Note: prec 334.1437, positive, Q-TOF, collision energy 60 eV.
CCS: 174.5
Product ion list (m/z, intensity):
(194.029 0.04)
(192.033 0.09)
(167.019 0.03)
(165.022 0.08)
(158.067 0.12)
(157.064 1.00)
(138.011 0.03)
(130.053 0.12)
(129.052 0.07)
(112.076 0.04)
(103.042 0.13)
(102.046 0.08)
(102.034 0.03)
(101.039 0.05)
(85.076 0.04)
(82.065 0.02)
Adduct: [M+H]+. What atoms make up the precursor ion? C16H21ClN5O+. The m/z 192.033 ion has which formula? C9H7ClN3+. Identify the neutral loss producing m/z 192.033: C7H14N2O. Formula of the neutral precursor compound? C16H20ClN5O. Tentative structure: CN1CCOC2CN(Cc3ccc(Cl)cc3-n3cncn3)CC21.
